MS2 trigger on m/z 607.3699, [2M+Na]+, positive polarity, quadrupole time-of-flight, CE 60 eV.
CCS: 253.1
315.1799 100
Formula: C15H24N4O2
Fragments: 315.1799 C15H24N4NaO2+
